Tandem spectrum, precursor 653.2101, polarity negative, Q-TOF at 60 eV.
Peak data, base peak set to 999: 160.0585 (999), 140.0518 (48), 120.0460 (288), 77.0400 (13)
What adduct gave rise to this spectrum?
[2M-H]-
Deduce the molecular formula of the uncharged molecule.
C16H16F3NO3
Please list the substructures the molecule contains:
carboxylic acid, amide, benzene ring, aryl fluoride
Translate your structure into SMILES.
O=C(NCC(C(=O)O)c1ccc(F)cc1)C1CC2(C1)CC2(F)F
